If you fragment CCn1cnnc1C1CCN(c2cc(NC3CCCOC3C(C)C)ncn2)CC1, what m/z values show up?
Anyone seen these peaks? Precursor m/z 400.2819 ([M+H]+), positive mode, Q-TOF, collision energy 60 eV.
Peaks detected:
133.076	218	C8H9N2+
136.088	262	C7H10N3+
138.103	136	C7H12N3+
164.119	372	C9H14N3+
175.098	434	C9H11N4+
181.145	253	C9H17N4+
230.141	826
274.179	999	C13H20N7+
